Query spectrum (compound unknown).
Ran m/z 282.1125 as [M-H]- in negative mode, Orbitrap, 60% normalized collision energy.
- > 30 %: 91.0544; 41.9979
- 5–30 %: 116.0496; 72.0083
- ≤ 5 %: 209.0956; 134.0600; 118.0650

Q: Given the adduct [M-H]-, what is the neutral mass? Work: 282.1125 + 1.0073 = 283.1198 Da.
Candidates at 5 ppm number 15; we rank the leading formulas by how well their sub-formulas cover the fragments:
C11H18N5O2P -0.1 ppm, 100%
C10H14FN7O2 +1.7 ppm, 100%
C7H15F2N7O3 -2.4 ppm, 100%
C17H17NO3 -3.8 ppm, 100%
Coverage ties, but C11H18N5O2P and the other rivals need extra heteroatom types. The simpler C17H17NO3 is right (-3.8 ppm; RDBE 10).
Fragment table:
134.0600 C8H8NO-, loss of C9H8O2
116.0496 C8H6N-, loss of C9H10O3
91.0544 C7H7-, loss of C10H9NO3
72.0083 C2H2NO2-, loss of C15H14O
41.9979 CNO-, loss of C16H16O2; cyanate
Our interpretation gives p-toluic-acid L-phenylalanine (C17H17NO3): Cc1ccc(C(=O)NC(Cc2ccccc2)C(=O)O)cc1
